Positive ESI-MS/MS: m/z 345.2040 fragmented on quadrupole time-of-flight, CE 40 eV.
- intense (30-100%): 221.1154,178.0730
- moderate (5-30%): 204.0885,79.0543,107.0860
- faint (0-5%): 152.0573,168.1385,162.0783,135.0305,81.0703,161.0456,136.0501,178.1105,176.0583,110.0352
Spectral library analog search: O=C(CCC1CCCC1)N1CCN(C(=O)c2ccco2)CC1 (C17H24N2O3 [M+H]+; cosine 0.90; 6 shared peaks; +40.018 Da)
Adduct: [M+H]+
Exact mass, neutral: 344.1961
Possible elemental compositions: C17H24N6O2 (+1.9 ppm), C22H29FS (-2.0 ppm), C12H25ClN10 (+4.4 ppm), C19H30F2OS (-5.3 ppm), C16H31F3O2S (-8.6 ppm); 39 CHNOPSFCl formulas within 10 ppm
Deduce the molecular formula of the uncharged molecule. C17H24N6O2
What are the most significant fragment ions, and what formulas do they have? 221.1154 C9H13N6O+, 204.0885 C9H10N5O+, 178.0730 C7H8N5O+
Inferred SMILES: O=C(CCC1CCCC1)N1CCN(c2nc(=O)c3cn[nH]c3[nH]2)CC1
